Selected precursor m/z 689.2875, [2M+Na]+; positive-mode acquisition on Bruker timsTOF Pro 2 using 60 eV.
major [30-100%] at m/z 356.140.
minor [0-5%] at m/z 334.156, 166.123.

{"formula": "C17H20FN3O3", "precursor_ion": "C34H40F2N6NaO6+", "name": "3-[(4-fluorophenyl)methyl]-4-[2-(2-methylpiperidin-1-yl)-2-oxoethyl]-4,5-dihydro-1,2,4-oxadiazol-5-one", "smiles": "CC1CCCCN1C(=O)Cn1c(Cc2ccc(F)cc2)noc1=O"}
